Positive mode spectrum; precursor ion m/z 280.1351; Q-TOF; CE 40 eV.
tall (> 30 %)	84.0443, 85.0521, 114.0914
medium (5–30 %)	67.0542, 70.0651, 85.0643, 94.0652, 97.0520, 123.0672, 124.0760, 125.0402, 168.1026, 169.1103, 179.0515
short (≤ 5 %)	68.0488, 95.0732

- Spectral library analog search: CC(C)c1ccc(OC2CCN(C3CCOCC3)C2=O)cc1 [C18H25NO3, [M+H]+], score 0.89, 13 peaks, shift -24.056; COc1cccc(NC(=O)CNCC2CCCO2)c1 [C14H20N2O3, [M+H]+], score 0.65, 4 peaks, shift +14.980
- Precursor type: [M+H]+
- Anyone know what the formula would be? C15H18FNO3
- Can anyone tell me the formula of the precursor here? C15H19FNO3+
- Formula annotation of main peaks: 169.1103 C9H15NO2+, 114.0914 C6H12NO+, 85.0521 C4H7NO+, 84.0443 C4H6NO+, 70.0651 C4H8N+
- Diagnostic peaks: 70.0651 = pyrrolinium (proline/pyrrolidine immonium)
- Double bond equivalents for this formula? 7
- Functional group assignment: lactam; benzene ring; aryl fluoride
- SMILES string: O=C1C(Oc2ccc(F)cc2)CCN1C1CCOCC1
